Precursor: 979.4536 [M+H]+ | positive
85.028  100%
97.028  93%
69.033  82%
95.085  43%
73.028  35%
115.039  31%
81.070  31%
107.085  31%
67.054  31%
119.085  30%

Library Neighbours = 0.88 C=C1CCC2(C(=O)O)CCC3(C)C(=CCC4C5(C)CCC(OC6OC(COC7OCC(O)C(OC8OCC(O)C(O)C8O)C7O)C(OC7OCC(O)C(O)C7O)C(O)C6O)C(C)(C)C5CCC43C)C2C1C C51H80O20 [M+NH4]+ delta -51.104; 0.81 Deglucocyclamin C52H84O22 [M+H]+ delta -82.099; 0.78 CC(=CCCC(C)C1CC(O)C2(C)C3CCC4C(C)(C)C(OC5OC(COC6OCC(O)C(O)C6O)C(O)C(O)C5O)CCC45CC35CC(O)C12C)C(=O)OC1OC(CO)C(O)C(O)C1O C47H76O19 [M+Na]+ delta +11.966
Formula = C46H74O20S
Np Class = Terpenoids; Triterpenoids; Dammarane and Protostane triterpenoids
Name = Bacopaside I
Smiles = CC(C)=CC1COC23CC4(CO2)C(CCC2C5(C)CCC(OC6OCC(O)C(OC7OC(COS(=O)(=O)O)C(O)C(O)C7O)C6OC6OC(CO)C(O)C6O)C(C)(C)C5CCC24C)C3C1(C)O
Main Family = Plantaginaceae
Instrument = Orbitrap ID-X
Collision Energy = NCE 60
